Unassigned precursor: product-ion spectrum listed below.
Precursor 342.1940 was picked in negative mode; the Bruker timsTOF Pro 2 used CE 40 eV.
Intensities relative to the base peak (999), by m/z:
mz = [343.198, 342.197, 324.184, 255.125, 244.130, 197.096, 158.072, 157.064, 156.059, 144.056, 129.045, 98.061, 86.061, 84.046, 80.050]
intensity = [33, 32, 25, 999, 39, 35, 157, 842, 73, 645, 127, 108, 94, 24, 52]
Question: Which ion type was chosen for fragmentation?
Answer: [M-H]-
Question: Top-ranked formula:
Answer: C18H25N5O2
Question: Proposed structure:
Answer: CN(C)C(=O)CC1(O)CCCN(Cc2c[nH]nc2-c2cccnc2)C1
Question: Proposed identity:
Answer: 2-(3-hydroxy-1-{[3-(pyridin-3-yl)-1H-pyrazol-4-yl]methyl}piperidin-3-yl)-N,N-dimethylacetamide
